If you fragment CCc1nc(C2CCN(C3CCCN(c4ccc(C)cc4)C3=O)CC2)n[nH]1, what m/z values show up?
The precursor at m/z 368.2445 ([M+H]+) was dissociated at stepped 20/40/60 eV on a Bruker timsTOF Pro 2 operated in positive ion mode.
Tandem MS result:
160.113 <1.00> C11H14N+
368.245 <0.99> C21H30N5O+
233.177 <0.34> C13H21N4+
136.113 <0.16> C9H14N+
150.103 <0.05> C8H12N3+
118.066 <0.05> C8H8N+
162.128 <0.05> C11H16N+
164.119 <0.04> C9H14N3+
110.097 <0.04> C7H12N+
91.055 <0.04> C7H7+
145.089 <0.04> C10H11N+
136.087 <0.04> C7H10N3+
